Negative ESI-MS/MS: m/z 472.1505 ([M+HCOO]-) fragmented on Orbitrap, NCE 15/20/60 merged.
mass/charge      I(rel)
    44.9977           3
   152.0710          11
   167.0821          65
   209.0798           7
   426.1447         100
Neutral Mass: 427.1519
Formula: C20H21F4N3O3
Fragments: 426.1447 C20H20F4N3O3-, 167.0821 C8H11N2O2-, 152.0710 C8H10NO2-
Smiles: O=C(NCC1(c2cc(F)cc(C(F)(F)F)c2)CC1)Nc1cc(C2CCOCC2)on1
